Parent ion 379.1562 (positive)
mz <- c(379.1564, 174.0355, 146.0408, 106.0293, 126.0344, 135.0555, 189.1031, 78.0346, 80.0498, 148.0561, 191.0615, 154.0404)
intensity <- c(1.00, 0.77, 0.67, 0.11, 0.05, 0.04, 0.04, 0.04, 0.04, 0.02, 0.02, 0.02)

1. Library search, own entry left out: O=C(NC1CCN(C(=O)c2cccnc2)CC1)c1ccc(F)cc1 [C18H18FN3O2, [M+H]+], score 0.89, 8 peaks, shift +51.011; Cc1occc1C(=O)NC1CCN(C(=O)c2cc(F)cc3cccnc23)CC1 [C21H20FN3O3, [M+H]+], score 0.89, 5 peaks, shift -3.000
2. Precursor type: [M+H]+
3. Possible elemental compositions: C21H19FN4O2 (-0.7 ppm), C14H19FN10S (-2.6 ppm), C16H22F4N4S (-3.2 ppm); 113 CHNOPSFCl formulas within 10 ppm
4. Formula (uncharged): C21H19FN4O2
5. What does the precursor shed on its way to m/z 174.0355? C11H15N3O
6. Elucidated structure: O=C(NC1CCN(C(=O)c2ccncc2)CC1)c1cnc2ccc(F)cc2c1
7. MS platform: Bruker timsTOF Pro 2
8. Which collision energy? 20/40/60 eV combined
9. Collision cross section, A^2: 193.6
